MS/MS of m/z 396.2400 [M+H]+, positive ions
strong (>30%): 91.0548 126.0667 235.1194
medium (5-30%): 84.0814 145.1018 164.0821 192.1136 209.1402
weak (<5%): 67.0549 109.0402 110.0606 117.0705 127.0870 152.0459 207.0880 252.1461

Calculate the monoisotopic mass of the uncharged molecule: 395.2321
MolecularFormula: C22H29N5O2
Looking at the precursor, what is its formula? C22H30N5O2+
Fragmentation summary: 235.1194 C11H15N4O2+; 209.1402 C10H17N4O+; 192.1136 C10H14N3O+; 164.0821 C8H10N3O+; 145.1018 C11H13+; 126.0667 C5H8N3O+; 91.0548 C7H7+; 84.0814 C5H10N+
Name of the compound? N-[cyclobutyl(phenyl)methyl]-4-[(4-methoxypyrimidin-2-yl)amino]piperidine-1-carboxamide
Predicted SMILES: COc1ccnc(NC2CCN(C(=O)NC(c3ccccc3)C3CCC3)CC2)n1
Instrument: Bruker timsTOF Pro 2
Collision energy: 40 eV
Collision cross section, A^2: 192.3
